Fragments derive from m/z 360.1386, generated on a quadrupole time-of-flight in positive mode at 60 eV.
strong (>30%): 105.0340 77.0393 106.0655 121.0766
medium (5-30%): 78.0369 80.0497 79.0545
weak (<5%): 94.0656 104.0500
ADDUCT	[M+H]+
NEUTRAL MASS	359.1304
PRECURSOR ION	C18H22N3O3S+
DIAGNOSTIC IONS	105.0340 = benzoyl, 77.0393 = phenyl
FORMULA	C18H21N3O3S
RDBE	10
GROUPS	amide; sulfonamide; benzene ring; pyridine
SMILES	S(=O)(=O)(C1CN(C(=O)c2ccccc2)C1)N(C)C(C)c1cccnc1
NAME	1-benzoyl-N-methyl-N-[1-(pyridin-3-yl)ethyl]azetidine-3-sulfonamide
